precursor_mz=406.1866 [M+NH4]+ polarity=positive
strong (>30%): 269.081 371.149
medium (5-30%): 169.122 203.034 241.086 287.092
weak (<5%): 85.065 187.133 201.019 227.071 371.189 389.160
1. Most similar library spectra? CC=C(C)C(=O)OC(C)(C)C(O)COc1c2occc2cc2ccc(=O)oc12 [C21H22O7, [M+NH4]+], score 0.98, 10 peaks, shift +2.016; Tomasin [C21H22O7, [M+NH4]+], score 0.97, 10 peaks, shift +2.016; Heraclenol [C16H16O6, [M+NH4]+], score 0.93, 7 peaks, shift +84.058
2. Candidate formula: C21H24O7
3. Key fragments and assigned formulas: 371.149 C21H23O6+, 287.092 C16H15O5+, 269.081 C16H13O4+, 241.086 C15H13O3+, 203.034 C11H7O4+, 169.122 C10H17O2+
4. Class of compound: Furanocoumarins
5. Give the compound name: Heraclenol 2'-O-isovalerate
6. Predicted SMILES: CC(C)CC(=O)OC(COc1c2occc2cc2ccc(=O)oc12)C(C)(C)O
7. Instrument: Orbitrap ID-X
8. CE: NCE 15%
